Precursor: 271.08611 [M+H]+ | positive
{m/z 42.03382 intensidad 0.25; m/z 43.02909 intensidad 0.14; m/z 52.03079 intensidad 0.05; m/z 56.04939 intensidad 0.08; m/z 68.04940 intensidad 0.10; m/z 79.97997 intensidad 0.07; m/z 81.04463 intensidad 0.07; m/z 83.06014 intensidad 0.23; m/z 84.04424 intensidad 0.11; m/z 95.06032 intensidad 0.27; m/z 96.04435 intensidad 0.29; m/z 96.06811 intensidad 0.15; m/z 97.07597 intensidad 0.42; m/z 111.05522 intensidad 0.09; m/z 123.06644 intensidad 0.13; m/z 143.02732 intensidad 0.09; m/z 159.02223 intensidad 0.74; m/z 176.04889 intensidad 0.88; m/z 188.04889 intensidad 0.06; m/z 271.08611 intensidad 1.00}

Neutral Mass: 270.0787
Formula: C10H14N4O3S
Smiles: Cc1nn(C)cc1S(=O)(=O)NCc1ocnc1C
Instrument: Orbitrap ID-X, MSn scans merged into one pseudo-MS2
Collision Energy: merged NCE 20/30/40/60
